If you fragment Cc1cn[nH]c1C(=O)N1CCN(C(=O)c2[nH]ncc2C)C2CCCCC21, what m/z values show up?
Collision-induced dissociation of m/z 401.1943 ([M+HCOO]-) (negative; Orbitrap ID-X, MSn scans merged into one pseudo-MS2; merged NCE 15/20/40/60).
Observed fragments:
355.189 (100%) = C18H23N6O2-
150.067 (63%) = C7H8N3O-
81.046 (43%) = C4H5N2-
41.998 (16%) = CNO-
204.114 (9%) = C11H14N3O-
247.156 (6%) = C13H19N4O-
124.051 (6%) = C5H6N3O-
80.050 (5%)
54.035 (5%) = C3H4N-
125.035 (4%)
